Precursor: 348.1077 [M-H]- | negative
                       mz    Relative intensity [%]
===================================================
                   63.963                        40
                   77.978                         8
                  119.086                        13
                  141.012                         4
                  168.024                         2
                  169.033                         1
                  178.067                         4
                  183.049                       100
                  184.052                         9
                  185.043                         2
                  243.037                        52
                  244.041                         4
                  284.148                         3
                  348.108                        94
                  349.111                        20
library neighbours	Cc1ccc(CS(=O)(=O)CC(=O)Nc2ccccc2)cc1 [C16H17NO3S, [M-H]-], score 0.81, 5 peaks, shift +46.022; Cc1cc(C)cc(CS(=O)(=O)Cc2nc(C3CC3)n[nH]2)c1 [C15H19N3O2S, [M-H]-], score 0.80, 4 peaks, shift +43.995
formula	C18H20FNO3S
smiles	Cc1cccc(CS(=O)(=O)CC(=O)NCc2ccc(C)c(F)c2)c1
instrument	Bruker timsTOF Pro 2
collision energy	20/40/60 eV combined
ccs	182.8
